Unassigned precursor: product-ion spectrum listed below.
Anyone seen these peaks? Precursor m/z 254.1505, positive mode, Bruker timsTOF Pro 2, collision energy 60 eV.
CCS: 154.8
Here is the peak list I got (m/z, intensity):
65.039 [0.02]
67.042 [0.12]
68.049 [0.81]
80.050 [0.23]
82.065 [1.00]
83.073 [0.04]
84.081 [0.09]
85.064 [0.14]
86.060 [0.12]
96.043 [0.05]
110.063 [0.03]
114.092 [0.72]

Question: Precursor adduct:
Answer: [M+H]+
Question: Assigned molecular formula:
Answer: C12H19N3O3
Question: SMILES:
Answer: COCC1(C(N)=O)CCCN1Cc1conc1C
